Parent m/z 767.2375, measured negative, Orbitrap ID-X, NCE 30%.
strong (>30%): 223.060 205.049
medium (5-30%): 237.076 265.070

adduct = [M-H]-
formula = C35H44O19
fragments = 265.070 C13H13O6-; 237.076 C12H13O5-; 223.060 C11H11O5-; 205.049 C11H9O4-
np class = Shikimates and Phenylpropanoids; Lignans
smiles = COc1cc(C=CC(=O)OCC2OC(OC3(CO)OC(CO)C(O)C3OC(=O)C=Cc3cc(OC)c(OC)c(OC)c3)C(O)C(O)C2O)cc(OC)c1O
name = Tenuifoliside C
main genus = Polygala
